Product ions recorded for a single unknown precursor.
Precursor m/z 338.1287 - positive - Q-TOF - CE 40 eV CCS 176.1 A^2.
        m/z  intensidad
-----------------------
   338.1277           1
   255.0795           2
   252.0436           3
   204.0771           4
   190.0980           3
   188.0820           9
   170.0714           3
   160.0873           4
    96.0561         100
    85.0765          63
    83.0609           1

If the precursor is [M+H]+, then M = 338.1287 - 1.0073 = 337.1214 Da.
Formula: C14H19N5O3S, +1.7 ppm, RDBE 8 (one of 62 candidates at 10 ppm).
Interpreting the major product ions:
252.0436 C10H10N3O3S+, loss of C4H10N2
188.0820 C10H10N3O+, loss of C4H10N2O2S
160.0873 C9H10N3+, loss of C5H10N2O3S
96.0561 C4H6N3+, loss of C10H14N2O3S
85.0765 C4H9N2+, loss of C10H11N3O3S
Assign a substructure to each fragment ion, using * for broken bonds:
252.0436 *S(=O)(=O)c1ccc(OCc2ncnn2C)cc1
188.0820 *c1ccc(OCc2ncnn2C)cc1
96.0561 *Cc1ncnn1C
85.0765 *N1CCNCC1
The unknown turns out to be 1-{4-[(1-methyl-1H-1,2,4-triazol-5-yl)methoxy]benzenesulfonyl}piperazine; its formula is C14H19N5O3S and its SMILES is Cn1ncnc1COc1ccc(S(=O)(=O)N2CCNCC2)cc1.
